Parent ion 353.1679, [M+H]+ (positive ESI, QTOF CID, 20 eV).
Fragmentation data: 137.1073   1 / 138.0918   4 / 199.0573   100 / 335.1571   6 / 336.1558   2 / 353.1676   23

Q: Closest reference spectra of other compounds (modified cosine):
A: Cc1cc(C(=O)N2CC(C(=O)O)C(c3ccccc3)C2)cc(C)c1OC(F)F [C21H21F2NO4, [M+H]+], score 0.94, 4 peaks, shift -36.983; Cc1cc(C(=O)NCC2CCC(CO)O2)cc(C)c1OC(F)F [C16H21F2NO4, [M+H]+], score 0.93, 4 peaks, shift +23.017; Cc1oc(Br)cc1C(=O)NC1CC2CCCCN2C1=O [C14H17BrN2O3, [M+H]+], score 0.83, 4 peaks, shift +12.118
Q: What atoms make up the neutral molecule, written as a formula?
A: C18H22F2N2O3
Q: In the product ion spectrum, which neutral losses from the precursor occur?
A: H2O (water) to 335.1571
Q: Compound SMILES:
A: Cc1cc(C(=O)NC2CCC(=O)NC23CCC3)cc(C)c1OC(F)F
